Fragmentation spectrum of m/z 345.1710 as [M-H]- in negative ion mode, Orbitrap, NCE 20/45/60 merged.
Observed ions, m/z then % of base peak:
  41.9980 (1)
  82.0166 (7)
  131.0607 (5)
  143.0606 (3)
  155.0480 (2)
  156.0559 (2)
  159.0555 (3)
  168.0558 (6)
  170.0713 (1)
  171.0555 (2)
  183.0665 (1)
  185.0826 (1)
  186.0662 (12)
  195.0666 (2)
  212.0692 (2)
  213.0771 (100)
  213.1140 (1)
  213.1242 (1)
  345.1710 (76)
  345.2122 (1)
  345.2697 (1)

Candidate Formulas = C21H22N4O (-3.1 ppm), C15H27ClN4O3 (+3.2 ppm), C13H29ClF2N4S (+3.8 ppm); 23 CHNOPSFCl formulas within 5 ppm
Formula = C21H22N4O
Smiles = CC(CCc1ccccc1)N1CC(O)=C(c2nc3ccccc3[nH]2)C1=N
